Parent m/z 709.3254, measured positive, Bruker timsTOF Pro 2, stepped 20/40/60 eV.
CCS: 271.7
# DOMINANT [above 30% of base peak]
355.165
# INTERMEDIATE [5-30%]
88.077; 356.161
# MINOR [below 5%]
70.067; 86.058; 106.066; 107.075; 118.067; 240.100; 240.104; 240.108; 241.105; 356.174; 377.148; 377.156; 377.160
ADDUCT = [2M+H]+
FORMULA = C20H22N2O4
FRAGMENTS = 240.104 C15H14NO2+; 118.067 C8H8N+; 88.077 C4H10NO+
SMILES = O=C(COc1ccccc1)Nc1ccc(CC(=O)N2CCOCC2)cc1
